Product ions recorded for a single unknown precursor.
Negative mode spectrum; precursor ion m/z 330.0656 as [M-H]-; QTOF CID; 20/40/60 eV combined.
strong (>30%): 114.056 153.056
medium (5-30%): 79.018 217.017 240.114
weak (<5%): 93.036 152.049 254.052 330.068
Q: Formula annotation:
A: C13H17NO7S
Q: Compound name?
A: 1-{[4-(methoxycarbonyl)-2,5-dimethylfuran-3-yl]sulfonyl}pyrrolidine-2-carboxylic acid
Q: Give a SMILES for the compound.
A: COC(=O)c1c(C)oc(C)c1S(=O)(=O)N1CCCC1C(=O)O
